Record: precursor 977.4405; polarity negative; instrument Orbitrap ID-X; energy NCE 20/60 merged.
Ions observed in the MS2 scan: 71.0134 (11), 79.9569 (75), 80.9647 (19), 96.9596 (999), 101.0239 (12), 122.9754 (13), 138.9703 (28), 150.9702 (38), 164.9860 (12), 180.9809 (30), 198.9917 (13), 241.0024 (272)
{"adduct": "[M-H]-", "formula": "C46H74O20S", "precursor_ion": "C46H73O20S-", "fragments": "241.0024 C6H9O8S-; 150.9702 C3H3O5S-; 96.9596 HO4S-; 79.9569 O3S-", "diagnostic_ions": "96.9596 = hydrogen sulfate; 79.9569 = SO3 radical anion", "class": "Lipids and lipid-like molecules / Prenol lipids", "name": "Bacopaside I", "smiles": "CC(C)=CC1COC23CC4(CO2)C(CCC2C5(C)CCC(OC6OCC(O)C(OC7OC(COS(=O)(=O)O)C(O)C(O)C7O)C6OC6OC(CO)C(O)C6O)C(C)(C)C5CCC24C)C3C1(C)O", "reported_from": "Bacopa monnieri, Bacopa crenata"}
